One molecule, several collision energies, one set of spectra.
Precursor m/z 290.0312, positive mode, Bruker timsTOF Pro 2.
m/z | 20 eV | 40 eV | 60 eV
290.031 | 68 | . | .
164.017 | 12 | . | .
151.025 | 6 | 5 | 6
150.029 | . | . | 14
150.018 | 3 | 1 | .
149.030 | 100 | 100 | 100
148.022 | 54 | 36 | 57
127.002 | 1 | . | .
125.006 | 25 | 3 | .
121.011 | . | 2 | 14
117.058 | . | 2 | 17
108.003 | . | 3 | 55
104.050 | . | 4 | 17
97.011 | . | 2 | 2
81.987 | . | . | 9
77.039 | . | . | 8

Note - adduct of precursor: [M+H]+
Annotated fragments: 149.030 C8H7NS+, 148.022 C8H6NS+, 125.006 C6H5OS+, 108.003 C6H4S+
Give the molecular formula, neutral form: C14H11NO2S2
Which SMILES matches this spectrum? O=S(=O)(Cc1nc2ccccc2s1)c1ccccc1
